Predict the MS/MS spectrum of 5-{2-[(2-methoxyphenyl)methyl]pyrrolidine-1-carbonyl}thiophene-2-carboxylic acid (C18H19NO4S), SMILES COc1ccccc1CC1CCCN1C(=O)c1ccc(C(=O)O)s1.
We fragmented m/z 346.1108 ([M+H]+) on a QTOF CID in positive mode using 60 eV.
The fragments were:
strong (>30%): 91.0544 110.9901 154.9799
medium (5-30%): 82.9947 121.0654 156.9754
weak (<5%): 65.0385 93.0698 112.9865
Ion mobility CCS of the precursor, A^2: 179.0
